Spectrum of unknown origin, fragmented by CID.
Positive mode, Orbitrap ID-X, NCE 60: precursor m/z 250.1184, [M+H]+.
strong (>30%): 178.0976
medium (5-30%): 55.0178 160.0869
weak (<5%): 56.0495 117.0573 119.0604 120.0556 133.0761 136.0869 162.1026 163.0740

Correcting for [M+H]+, the parent compound comes out at 250.1184 - 1.0073 = 249.1111 Da.
Exam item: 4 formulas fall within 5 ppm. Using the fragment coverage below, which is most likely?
C10H17F2N3S 0.0 ppm, 4%
C12H15N3O3 -0.9 ppm, 100%
C7H16ClN7O +2.6 ppm, 86%
C7H15F4N3O2 +4.4 ppm, 0%
Unlike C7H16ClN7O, C12H15N3O3 can explain m/z 160.0869, namely as C9H10N3+.
The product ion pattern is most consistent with C12H15N3O3 (mass error -0.9 ppm, RDBE 7).
Interpreting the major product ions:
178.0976 C9H12N3O+, loss of C3H4O2
160.0869 C9H10N3+, loss of C3H6O3
55.0178 C3H3O+, loss of C9H13N3O2
Interpreted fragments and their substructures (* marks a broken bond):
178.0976 *n1c(=O)cc(C)c2c(C)n(C)nc21
55.0178 *CCC(*)=O
Best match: Cc1cc(=O)n(CCC(=O)O)c2nn(C)c(C)c12 [C12H15N3O3]
